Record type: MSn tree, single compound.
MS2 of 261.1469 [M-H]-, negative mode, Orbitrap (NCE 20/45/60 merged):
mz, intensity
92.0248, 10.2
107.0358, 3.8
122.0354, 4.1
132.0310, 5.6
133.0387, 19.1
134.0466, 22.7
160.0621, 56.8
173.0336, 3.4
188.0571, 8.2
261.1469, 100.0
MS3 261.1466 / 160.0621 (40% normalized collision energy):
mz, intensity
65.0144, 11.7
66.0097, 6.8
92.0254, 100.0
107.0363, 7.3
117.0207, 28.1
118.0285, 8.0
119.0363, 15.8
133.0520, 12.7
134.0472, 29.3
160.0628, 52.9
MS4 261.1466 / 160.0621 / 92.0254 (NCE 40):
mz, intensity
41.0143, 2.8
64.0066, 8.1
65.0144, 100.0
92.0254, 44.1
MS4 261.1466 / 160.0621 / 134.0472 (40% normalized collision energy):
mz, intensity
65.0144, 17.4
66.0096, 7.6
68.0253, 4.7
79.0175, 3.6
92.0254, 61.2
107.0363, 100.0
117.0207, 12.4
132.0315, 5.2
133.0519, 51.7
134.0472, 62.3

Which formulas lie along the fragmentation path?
C12H17N6O-, minus C5H11NO gives C7H6N5-, minus C2H2 gives C5H4N5-
- What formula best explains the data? C12H18N6O
- Inferred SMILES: CC(Nc1ncnc2nc[nH]c12)C(=O)NC(C)(C)C
